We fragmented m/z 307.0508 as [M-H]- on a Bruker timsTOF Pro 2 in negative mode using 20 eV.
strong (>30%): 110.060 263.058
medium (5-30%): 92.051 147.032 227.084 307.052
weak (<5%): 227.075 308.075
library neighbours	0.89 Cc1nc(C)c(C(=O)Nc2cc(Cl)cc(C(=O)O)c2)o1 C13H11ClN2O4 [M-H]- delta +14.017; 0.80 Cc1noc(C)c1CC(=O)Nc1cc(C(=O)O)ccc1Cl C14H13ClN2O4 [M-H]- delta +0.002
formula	C14H13ClN2O4
fragments	227.084 C13H11N2O2-; 110.060 C6H8NO-; 92.051 C6H6N-
smiles	Cc1noc(C)c1CC(=O)Nc1cc(Cl)cc(C(=O)O)c1
